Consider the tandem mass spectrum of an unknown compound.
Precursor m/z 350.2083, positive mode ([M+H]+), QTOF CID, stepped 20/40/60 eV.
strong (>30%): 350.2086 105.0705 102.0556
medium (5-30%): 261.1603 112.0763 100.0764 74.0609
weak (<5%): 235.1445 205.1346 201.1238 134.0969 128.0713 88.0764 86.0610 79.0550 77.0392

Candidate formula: C18H27N3O4. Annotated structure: N(C)(CC(=O)O)CC1CN(CC(=O)NCc2cccc(C)c2)CCO1.
